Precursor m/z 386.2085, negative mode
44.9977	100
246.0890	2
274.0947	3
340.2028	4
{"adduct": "[M+HCOO]-", "neutral_mass": "341.2103", "formula": "C20H27N3O2", "fragments": "340.2028 C20H26N3O2-", "smiles": "CC1(CNC(=O)N2CC(=O)NC3CCCCC32)Cc2ccccc2C1", "instrument": "Orbitrap ID-X", "collision_energy": "NCE 20"}
